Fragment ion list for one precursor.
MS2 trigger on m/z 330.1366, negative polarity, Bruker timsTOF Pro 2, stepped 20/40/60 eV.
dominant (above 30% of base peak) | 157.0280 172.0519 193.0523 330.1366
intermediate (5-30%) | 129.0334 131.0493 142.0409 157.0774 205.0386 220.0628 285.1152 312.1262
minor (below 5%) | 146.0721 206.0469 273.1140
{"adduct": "[M-H]-", "precursor_ion": "C19H16N5O-", "formula": "C19H17N5O", "smiles": "CNc1ccc(C#N)cc1NC(=O)c1cnn(Cc2ccccc2)c1"}
